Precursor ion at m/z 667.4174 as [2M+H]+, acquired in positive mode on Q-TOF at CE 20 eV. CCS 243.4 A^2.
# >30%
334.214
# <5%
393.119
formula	C18H27N3O3
